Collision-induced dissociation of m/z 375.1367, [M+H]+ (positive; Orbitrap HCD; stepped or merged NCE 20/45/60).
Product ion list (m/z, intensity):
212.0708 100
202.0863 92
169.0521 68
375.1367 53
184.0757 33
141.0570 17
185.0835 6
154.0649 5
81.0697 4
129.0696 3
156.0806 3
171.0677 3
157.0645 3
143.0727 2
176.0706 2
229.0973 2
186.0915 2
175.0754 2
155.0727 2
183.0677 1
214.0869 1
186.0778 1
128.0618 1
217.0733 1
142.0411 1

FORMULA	C19H22N2O4S
SMILES	COc1ccc(-c2cncc(C(=O)NCC3CCS(=O)(=O)CC3)c2)cc1
